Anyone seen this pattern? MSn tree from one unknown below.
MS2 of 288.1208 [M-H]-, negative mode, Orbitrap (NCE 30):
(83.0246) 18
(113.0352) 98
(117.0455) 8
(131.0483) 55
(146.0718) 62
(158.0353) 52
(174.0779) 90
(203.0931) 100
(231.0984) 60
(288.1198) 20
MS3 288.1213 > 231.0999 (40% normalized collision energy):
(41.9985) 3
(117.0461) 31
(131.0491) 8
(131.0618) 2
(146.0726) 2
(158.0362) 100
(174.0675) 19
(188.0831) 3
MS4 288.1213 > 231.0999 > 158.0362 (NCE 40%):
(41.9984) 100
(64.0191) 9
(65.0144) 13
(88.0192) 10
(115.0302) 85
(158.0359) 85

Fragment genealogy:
C12H14N7O2- -(C2H3NO)-> C10H11N6O-
Q: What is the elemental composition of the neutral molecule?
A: C12H15N7O2
Q: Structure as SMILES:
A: Cn1nnnc1-c1cccc(NC(=O)CNC(=O)CN)c1
Q: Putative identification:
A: 2-amino-N-({[3-(1-methyl-1H-1,2,3,4-tetrazol-5-yl)phenyl]carbamoyl}methyl)acetamide
